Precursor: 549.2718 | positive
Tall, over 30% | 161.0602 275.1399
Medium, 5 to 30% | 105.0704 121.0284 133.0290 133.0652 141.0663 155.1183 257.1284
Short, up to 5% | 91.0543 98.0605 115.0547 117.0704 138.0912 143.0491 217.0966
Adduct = [2M+H]+
Formula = C15H18N2O3
Fragments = 275.1399 C15H19N2O3+, 257.1284 C15H17N2O2+, 161.0602 C10H9O2+, 141.0663 C6H9N2O2+, 133.0652 C9H9O+, 133.0290 C8H5O2+, 121.0284 C7H5O2+, 105.0704 C8H9+
Groups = amide, lactam, benzene ring
Smiles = C=CCOc1ccccc1C(=O)NCC1CCC(=O)N1
Instrument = Bruker timsTOF Pro 2
Collision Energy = stepped 20/40/60 eV
Ccs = 229.2
